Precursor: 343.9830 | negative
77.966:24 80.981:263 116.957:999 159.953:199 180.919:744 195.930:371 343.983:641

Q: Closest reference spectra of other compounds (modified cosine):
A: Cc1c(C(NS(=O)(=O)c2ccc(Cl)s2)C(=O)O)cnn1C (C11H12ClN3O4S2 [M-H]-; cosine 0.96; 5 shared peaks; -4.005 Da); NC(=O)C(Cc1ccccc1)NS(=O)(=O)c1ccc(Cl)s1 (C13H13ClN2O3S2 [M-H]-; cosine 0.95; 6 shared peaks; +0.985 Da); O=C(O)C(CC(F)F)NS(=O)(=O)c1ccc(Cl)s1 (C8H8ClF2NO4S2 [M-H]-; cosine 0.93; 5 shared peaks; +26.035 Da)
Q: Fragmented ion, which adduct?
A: [M-H]-
Q: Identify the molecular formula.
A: C13H12ClNO4S2
Q: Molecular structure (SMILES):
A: O=C(O)C(Cc1ccccc1)NS(=O)(=O)c1ccc(Cl)s1
Q: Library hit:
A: (2R)-2-(5-chlorothiophene-2-sulfonamido)-3-phenylpropanoic acid
Q: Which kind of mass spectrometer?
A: Bruker timsTOF Pro 2
Q: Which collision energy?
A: stepped 20/40/60 eV
Q: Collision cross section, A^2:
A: 170.4
